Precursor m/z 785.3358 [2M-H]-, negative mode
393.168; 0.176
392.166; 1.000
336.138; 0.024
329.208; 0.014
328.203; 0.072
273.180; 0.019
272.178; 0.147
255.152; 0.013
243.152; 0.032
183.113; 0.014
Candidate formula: C19H27N3O4S. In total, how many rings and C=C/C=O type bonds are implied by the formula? 8. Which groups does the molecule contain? amide; sulfonamide; benzene ring; piperidine. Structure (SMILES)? CCC(=O)N1CCCC(C(=O)N2CCc3c(cccc3S(=O)(=O)NC)C2)C1. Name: N-methyl-2-(1-propanoylpiperidine-3-carbonyl)-1,2,3,4-tetrahydroisoquinoline-5-sulfonamide. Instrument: Bruker timsTOF Pro 2. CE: stepped 20/40/60 eV. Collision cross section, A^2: 274.3.
